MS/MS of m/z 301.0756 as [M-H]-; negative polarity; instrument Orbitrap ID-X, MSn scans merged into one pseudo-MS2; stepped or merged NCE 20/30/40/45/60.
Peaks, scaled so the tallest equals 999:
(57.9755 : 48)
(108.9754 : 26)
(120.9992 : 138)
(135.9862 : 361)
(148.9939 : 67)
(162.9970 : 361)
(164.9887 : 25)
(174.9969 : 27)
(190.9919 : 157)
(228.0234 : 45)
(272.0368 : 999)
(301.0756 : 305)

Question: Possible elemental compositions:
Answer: C11H20F2O3S2 (+2.3 ppm), C14H14N4O2S (-2.9 ppm), C8H13F3N4O5 (-3.1 ppm), C15H20Cl2O2 (-3.8 ppm), C14H11F5N2 (-4.5 ppm); 23 CHNOPSFCl formulas within 5 ppm
Question: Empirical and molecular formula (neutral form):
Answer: C14H14N4O2S
Question: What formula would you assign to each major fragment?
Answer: 272.0368 C12H8N4O2S-; 190.9919 C8H3N2O2S-; 162.9970 C7H3N2OS-; 148.9939 C7H3NOS-; 120.9992 C6H3NS-
Question: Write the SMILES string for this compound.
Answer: CCOc1ccc2nc(NC(=O)c3ccnn3C)sc2c1
